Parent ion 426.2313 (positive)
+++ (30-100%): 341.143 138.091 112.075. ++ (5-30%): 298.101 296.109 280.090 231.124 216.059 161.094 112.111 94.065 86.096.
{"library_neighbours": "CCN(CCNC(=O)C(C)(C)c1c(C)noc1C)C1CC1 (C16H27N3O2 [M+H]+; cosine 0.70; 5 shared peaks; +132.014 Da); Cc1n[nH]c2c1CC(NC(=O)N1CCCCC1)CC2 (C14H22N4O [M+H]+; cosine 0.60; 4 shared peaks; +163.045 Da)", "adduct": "[M+H]+", "neutral_mass": "425.2249", "candidate_formulas": "C17H34Cl2FN7 (+0.8 ppm), C23H31N5OS (-2.1 ppm), C17H30F3N5O4 (-2.3 ppm), C17H36ClN5O3S (+3.0 ppm), C20H32FN5O2S (-4.8 ppm); 37 CHNOPSFCl formulas within 5 ppm", "formula": "C23H31N5OS", "name": "1-[3-(PHENYLSULFANYL)PYRAZIN-2-YL]-N-[2-(PIPERIDIN-1-YL)ETHYL]PIPERIDINE-4-CARBOXAMIDE", "smiles": "O=C(NCCN1CCCCC1)C1CCN(c2nccnc2Sc2ccccc2)CC1", "instrument": "Orbitrap ID-X", "collision_energy": "NCE 45"}
